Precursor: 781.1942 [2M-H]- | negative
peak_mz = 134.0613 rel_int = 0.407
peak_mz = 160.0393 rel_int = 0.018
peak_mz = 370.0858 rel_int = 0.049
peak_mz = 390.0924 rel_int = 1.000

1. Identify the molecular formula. C18H18FN3O4S
2. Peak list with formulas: 134.0613 C8H8NO-
3. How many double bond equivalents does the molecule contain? 11
4. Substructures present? amide, aniline nitrogen, sulfonamide, benzene ring, aryl fluoride
5. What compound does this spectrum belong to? 4-({[5-(1,1-dioxo-1lambda6,2-thiazolidin-2-yl)-2-fluorophenyl]carbamoyl}methyl)benzamide
6. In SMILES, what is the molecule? NC(=O)c1ccc(CC(=O)Nc2cc(N3CCCS3(=O)=O)ccc2F)cc1
7. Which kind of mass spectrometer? Bruker timsTOF Pro 2
8. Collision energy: 40 eV
9. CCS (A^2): 248.5
